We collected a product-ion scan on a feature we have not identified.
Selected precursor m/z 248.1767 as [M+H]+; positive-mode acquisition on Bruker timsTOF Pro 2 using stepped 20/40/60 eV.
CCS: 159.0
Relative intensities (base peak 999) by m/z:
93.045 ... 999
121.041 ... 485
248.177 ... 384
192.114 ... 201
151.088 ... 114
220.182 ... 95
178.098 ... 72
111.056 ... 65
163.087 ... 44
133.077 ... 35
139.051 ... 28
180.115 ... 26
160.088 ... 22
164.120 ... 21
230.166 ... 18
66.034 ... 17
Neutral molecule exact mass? 247.1685. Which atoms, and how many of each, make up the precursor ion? C14H22N3O+. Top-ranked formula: C14H21N3O. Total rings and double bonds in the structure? 6. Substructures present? amide. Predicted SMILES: Cc1cnc(C(=O)N(CCC(C)C)C2CC2)cn1. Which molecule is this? N-cyclopropyl-5-methyl-N-(3-methylbutyl)pyrazine-2-carboxamide.
